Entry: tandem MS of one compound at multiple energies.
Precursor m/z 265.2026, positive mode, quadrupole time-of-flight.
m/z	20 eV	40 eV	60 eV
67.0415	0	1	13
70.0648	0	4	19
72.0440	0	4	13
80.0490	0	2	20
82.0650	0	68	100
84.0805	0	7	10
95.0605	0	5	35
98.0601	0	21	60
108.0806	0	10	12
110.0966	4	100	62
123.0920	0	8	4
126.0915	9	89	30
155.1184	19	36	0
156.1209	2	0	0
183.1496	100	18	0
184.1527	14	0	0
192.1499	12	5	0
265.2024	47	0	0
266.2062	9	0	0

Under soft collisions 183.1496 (C10H19N2O+) leads; under hard collisions 82.0650 (C5H8N+) leads.
Question: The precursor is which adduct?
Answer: [M+H]+
Question: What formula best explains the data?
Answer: C14H24N4O
Question: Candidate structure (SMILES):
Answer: Cc1nccn1CCCN1CCCC1C(=O)N(C)C
